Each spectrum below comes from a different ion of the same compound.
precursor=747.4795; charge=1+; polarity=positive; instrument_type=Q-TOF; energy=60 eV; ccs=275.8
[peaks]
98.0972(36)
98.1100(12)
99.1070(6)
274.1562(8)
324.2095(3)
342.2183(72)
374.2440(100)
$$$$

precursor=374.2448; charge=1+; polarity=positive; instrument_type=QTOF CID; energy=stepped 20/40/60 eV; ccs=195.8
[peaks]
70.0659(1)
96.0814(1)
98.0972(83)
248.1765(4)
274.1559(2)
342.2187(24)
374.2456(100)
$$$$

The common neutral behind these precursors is 373.2361 from 747.4795 as [2M+H]+; 373.2375 from 374.2448 as [M+H]+.
- Neutral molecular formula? C21H31N3O3
- List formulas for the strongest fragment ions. from the [2M+H]+ precursor, 374.2440 C21H32N3O3+, 342.2183 C20H28N3O2+, 324.2095 C20H26N3O+, 274.1562 C15H20N3O2+, 98.0972 C6H12N+
- Annotation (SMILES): COC1(CC(=O)Nc2ccc(C)c(NC(=O)CN3CCCCC3)c2)CCC1
